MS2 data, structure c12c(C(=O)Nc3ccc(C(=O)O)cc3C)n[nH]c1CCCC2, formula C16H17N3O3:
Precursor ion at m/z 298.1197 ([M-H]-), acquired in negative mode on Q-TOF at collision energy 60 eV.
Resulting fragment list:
93.046 40
106.067 100
117.045 10
119.061 39
121.077 80
132.045 14
150.057 3
Collision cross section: 173.3
